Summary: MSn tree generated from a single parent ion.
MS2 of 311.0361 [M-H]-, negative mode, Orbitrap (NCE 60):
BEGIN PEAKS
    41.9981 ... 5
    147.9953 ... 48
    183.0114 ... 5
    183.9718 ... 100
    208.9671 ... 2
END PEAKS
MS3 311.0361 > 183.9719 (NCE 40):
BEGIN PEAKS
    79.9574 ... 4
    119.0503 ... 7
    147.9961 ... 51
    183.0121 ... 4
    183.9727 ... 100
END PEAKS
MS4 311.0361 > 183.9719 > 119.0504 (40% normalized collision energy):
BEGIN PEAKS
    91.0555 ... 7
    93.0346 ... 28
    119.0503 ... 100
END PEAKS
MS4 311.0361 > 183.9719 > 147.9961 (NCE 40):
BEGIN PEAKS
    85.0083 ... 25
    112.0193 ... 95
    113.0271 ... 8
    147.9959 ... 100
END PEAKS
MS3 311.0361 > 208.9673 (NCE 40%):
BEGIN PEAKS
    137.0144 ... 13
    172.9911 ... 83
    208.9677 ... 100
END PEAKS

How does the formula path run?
C14H13Cl2N2O2- -(C6H9NO2)-> C8H4Cl2N- -(ClH)-> C8H3ClN-
C14H13Cl2N2O2- -(C5H10O2)-> C9H3Cl2N2-
Q: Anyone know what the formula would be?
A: C14H14Cl2N2O2
Q: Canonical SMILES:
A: CC1(NC(=O)c2cc3c(Cl)c(Cl)ccc3[nH]2)CCOC1
